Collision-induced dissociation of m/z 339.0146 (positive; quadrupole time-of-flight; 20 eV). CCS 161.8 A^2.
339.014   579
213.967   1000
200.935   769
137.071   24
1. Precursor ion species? [M+H]+
2. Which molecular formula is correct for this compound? C14H12BrFN2O2
3. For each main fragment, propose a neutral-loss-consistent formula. 213.967 C8H6BrFN+; 200.935 C7H3BrFO+
4. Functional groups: amide, methoxy, benzene ring, pyridine, aryl fluoride, aryl bromide
5. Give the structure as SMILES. c1(C(=O)N(C)c2ncccc2OC)cc(F)ccc1Br
6. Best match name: 2-bromo-5-fluoro-N-(3-methoxypyridin-2-yl)-N-methylbenzamide
